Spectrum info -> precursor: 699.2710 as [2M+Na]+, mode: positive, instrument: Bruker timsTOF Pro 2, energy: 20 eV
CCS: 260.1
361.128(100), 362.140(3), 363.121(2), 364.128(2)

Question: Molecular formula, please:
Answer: C15H22N4O3S
